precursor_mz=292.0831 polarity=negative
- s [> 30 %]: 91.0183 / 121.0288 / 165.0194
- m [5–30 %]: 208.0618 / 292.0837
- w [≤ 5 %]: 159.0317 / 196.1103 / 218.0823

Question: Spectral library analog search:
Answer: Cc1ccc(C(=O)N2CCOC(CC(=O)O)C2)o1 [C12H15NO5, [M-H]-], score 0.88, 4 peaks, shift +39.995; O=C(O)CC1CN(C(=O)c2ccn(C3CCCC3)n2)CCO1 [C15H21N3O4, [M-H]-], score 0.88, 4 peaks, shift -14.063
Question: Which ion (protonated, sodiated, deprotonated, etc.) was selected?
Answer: [M-H]-
Question: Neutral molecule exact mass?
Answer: 293.0899
Question: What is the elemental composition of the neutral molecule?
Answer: C14H15NO6
Question: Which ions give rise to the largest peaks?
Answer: 208.0618 C10H10NO4-, 121.0288 C7H5O2-, 91.0183 C6H3O-
Question: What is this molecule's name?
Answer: 2-[4-(1,3-dioxaindane-5-carbonyl)morpholin-2-yl]acetic acid
Question: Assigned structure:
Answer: O=C(O)CC1CN(C(=O)c2ccc3c(c2)OCO3)CCO1
Question: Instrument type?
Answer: Bruker timsTOF Pro 2
Question: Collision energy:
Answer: stepped 20/40/60 eV
Question: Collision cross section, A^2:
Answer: 174.1
